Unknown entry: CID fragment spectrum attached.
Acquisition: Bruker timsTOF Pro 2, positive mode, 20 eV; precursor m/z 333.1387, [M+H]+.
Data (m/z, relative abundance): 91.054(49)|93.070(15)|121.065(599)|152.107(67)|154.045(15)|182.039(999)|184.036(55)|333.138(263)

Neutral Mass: 332.1307
Precursor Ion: C16H21N4O2S+
Fragments: 182.039 C7H8N3OS+; 152.107 C9H14NO+; 121.065 C8H9O+; 91.054 C7H7+
Formula: C16H20N4O2S
Rdbe: 9
Smiles: COc1ccccc1CN(C)C(=O)CSc1nncn1C1CC1
